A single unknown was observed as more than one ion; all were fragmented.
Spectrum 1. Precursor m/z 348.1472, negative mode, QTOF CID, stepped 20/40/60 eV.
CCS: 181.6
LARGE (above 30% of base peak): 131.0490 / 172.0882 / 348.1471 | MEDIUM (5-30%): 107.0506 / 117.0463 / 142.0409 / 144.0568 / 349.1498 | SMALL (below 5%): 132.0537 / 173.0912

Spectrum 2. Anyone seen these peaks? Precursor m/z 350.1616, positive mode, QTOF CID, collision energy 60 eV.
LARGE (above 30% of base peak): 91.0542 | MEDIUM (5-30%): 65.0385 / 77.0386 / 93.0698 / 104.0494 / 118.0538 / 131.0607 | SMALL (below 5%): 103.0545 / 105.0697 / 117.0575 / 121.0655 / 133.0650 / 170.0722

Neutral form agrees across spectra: 349.1545 from 348.1472 as [M-H]-; 349.1543 from 350.1616 as [M+H]+.
{"formula": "C19H19N5O2", "fragments": "from the [M+H]+ precursor, 104.0494 C7H6N+, 93.0698 C7H9+, 91.0542 C7H7+, 77.0386 C6H5+, 65.0385 C5H5+", "smiles": "Cc1ccc(OCC(=O)Nc2ccccc2-c2nnnn2C2CC2)cc1", "name": "N-[2-(1-cyclopropyl-1H-1,2,3,4-tetrazol-5-yl)phenyl]-2-(4-methylphenoxy)acetamide"}
